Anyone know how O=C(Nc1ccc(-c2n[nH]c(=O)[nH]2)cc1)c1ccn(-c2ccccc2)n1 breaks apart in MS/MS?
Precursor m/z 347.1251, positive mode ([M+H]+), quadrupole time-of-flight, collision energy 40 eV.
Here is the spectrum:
strong (>30%): 171.055 [C10H7N2O+] 203.057 [C9H7N4O2+]
medium (5-30%): 116.050 145.076 [C9H9N2+] 160.051 [C8H6N3O+] 178.061
weak (<5%): 118.066 135.056 142.053 [C9H6N2+] 347.125 [C18H15N6O2+]
